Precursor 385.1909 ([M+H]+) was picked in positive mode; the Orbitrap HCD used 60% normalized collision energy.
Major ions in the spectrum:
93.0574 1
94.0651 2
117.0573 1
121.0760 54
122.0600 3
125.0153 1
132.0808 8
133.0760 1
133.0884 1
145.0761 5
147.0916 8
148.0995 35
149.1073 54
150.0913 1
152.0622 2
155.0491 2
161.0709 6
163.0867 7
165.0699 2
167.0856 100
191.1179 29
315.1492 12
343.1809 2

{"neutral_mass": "384.1838", "fragments": "167.0856 C13H11+; 149.1073 C9H13N2+; 121.0760 C7H9N2+", "formula": "C25H24N2O2", "smiles": "O=C(Cc1ccc(-c2ccccc2)cc1)Nc1ccc2c(c1)CCCN2C(C)=O"}
